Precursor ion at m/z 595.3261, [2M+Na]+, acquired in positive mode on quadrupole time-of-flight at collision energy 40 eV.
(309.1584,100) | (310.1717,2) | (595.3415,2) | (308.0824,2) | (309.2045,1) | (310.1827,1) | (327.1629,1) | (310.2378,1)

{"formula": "C17H22N2O2"}
